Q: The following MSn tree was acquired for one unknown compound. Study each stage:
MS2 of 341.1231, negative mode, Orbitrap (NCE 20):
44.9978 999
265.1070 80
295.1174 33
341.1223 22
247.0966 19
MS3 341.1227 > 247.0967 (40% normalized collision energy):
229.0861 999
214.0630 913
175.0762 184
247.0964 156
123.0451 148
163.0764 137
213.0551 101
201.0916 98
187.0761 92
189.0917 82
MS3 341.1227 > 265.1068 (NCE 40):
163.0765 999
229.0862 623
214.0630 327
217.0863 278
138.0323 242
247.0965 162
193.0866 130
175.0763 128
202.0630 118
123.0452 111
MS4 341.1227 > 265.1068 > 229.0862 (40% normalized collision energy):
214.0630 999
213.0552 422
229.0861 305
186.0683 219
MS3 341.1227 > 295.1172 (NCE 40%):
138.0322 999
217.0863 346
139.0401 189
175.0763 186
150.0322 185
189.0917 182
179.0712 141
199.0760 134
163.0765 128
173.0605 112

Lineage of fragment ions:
C16H21O8- -(C2H6O4)-> C14H15O4-
C16H21O8- -(C2H4O3)-> C14H17O5- -(H4O2)-> C14H13O3-
C16H21O8- -(CH2O2)-> C15H19O6-
{"adduct": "[M+HCOO]-", "formula": "C15H20O6", "class": "Prenol lipids / Sesquiterpenoids", "np_class": "Terpenoids > Sesquiterpenoids > Trichothecane sesquiterpenoids", "smiles": "C(O)C12C(C=C(C)C(=O)C1O)OC1C(O)CC2(C)C12CO2", "name": "Deoxynivalenol", "main_genus": "Gibberella"}
